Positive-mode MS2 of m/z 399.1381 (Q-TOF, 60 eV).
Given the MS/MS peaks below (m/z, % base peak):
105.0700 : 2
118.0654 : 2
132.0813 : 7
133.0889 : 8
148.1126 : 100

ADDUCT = [M+H]+
NEUTRAL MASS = 398.1300
PRECURSOR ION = C21H23N2O4S+
FRAGMENTS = 148.1126 C10H14N+; 133.0889 C9H11N+; 132.0813 C9H10N+
FORMULA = C21H22N2O4S
RDBE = 12
GROUPS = aniline nitrogen; sulfonamide; benzene ring; piperazine
SMILES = Cc1ccc(N2CCN(S(=O)(=O)c3ccc4oc(=O)ccc4c3)CC2)c(C)c1
NAME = 6-{[4-(2,4-dimethylphenyl)piperazin-1-yl]sulfonyl}-2H-chromen-2-one
